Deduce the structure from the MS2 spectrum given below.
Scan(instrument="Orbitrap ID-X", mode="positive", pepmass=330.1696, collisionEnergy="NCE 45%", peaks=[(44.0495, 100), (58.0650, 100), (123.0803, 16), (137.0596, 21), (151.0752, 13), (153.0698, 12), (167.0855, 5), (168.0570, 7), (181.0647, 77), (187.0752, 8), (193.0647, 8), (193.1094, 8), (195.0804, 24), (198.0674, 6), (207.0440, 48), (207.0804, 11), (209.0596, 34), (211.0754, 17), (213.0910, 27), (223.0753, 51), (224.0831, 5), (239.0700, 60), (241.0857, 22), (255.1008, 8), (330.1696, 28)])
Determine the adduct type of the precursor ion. [M+H]+. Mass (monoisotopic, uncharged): 329.1627. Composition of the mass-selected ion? C19H24NO4+. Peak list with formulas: 239.0700 C15H11O3+; 223.0753 C15H11O2+; 181.0647 C13H9O+; 58.0650 C3H8N+; 44.0495 C2H6N+. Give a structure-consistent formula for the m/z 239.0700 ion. C15H11O3+. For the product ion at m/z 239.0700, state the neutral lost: C4H13NO. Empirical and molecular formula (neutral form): C19H23NO4. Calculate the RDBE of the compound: 9. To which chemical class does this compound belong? Alkaloids and derivatives / Morphinans. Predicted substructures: ketone; phenol; methoxy; tertiary amine; benzene ring; piperidine. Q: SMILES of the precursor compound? CN1CCC23CC(=O)C(OC)=CC2C1Cc1ccc(OC)c(O)c13. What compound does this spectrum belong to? Sinomenine.
